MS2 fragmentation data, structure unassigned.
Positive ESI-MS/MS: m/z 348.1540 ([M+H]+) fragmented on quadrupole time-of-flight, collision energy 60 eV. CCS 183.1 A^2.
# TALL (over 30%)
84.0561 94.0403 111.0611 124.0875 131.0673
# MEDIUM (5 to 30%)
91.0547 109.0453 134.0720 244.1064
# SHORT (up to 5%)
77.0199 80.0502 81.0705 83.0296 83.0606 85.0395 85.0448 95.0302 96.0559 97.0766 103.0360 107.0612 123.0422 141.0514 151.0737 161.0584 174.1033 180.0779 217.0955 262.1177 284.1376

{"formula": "C15H20F3N3O3", "smiles": "CC(C)(C(=O)O)n1ccc(NC(=O)C2CCCC(C(F)(F)F)C2)n1"}
